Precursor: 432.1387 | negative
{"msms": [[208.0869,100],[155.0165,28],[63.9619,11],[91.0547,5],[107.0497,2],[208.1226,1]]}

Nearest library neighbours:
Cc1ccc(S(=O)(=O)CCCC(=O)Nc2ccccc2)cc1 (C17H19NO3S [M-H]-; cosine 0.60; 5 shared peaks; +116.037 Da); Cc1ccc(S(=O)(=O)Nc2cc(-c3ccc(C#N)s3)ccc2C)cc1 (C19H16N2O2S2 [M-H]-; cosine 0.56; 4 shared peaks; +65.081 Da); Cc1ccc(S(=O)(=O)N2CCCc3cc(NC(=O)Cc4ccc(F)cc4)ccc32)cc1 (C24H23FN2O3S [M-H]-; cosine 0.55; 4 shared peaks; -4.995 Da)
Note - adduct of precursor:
[M-H]-
Exact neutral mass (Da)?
433.1460
Give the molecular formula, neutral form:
C24H23N3O3S
Fragmentation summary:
155.0165 C7H7O2S-, 91.0547 C7H7-, 63.9619 O2S-
Anyone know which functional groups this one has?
amide, sulfone, benzene ring, imidazole
Can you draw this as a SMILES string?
c1cccc2[nH]c(-c3ccccc3NC(=O)CCCS(=O)(=O)c3ccc(C)cc3)nc12
Which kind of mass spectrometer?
Orbitrap ID-X
CE:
NCE 60
